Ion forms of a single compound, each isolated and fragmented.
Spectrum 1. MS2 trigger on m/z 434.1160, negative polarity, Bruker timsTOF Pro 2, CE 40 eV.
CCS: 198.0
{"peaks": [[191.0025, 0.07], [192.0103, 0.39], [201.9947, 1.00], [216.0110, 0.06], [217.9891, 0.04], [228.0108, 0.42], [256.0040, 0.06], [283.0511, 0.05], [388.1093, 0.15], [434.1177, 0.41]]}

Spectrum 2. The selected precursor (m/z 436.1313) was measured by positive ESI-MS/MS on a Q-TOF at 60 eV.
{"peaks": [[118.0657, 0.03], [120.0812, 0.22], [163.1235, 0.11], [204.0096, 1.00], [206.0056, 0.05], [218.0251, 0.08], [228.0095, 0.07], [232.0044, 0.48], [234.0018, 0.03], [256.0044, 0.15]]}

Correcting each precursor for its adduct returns 435.1233 from 434.1160 as [M-H]-, 435.1240 from 436.1313 as [M+H]+.
Predicted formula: C21H20F3N3O2S
Note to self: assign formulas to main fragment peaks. from the [M-H]- precursor, 388.1093 C20H17F3N3S-; 228.0108 C10H5F3NS-; 201.9947 C8H3F3NS-; 192.0103 C7H5F3NS-; 191.0025 C7H4F3NS-
Assigned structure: O=C1Nc2cc(C(F)(F)F)ccc2SC1CC(=O)N1CCN(c2ccccc2)CC1
Name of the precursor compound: 2-[2-oxo-2-(4-phenylpiperazin-1-yl)ethyl]-6-(trifluoromethyl)-3,4-dihydro-2H-1,4-benzothiazin-3-one
